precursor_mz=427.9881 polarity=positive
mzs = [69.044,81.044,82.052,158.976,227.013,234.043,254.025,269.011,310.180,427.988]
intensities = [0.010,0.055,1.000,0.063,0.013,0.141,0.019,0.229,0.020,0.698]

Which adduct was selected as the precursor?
[M+H]+
What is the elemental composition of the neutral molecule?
C18H13Cl4N3O
Enter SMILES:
Clc1ccc(CON=C(Cn2ccnc2)c2ccc(Cl)cc2Cl)c(Cl)c1
Exam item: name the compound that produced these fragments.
oxiconazole
Instrument:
Orbitrap ID-X
Which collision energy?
NCE 20
